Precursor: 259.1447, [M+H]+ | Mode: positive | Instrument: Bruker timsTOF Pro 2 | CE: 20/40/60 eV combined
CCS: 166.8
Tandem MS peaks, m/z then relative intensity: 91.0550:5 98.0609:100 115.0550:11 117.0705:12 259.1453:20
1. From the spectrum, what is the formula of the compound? C15H18N2O2
2. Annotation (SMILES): CN1C(=O)CCC1C(=O)NC1Cc2ccccc2C1
